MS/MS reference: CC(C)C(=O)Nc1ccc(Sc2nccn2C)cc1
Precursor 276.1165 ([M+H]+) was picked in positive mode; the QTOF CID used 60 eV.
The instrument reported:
strong (>30%): 71.991 93.058
medium (5-30%): 69.045 81.045 113.017 114.025
weak (<5%): 124.022
CCS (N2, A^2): 169.8
